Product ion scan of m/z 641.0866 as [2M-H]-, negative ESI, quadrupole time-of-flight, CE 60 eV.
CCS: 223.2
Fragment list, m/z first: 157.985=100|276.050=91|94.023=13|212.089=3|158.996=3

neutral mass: 321.0471
precursor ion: C30H23F2N2O8S2-
fragments: 276.050 C14H11FNO2S-, 157.985 C6H3FO2S-, 94.023 C6H3F-
formula: C15H12FNO4S
rdbe: 10
groups: carboxylic acid; aniline nitrogen; sulfonamide; benzene ring; aryl fluoride
smiles: O=C(O)c1ccc(S(=O)(=O)N2CCc3ccccc32)cc1F
